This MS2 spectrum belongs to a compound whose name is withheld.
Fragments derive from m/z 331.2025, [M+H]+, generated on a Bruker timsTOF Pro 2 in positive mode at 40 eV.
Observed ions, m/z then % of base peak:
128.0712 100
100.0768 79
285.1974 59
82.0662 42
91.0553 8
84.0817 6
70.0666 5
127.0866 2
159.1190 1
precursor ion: C19H27N2O3+
fragments: 285.1974 C18H25N2O+; 128.0712 C6H10NO2+; 100.0768 C5H10NO+; 91.0553 C7H7+; 82.0662 C5H8N+
neutral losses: CH2O2 (formic acid (or H2O + CO)) to 285.1974
diagnostic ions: 70.0666 = pyrrolinium (proline/pyrrolidine immonium)
formula: C19H26N2O3
groups: carboxylic acid; amide; tertiary amine; benzene ring; pyrrolidine
smiles: O=C(CN1CCCC1C(=O)O)NCC1(c2ccccc2)CCCC1
name: (2R)-1-({[(1-phenylcyclopentyl)methyl]carbamoyl}methyl)pyrrolidine-2-carboxylic acid
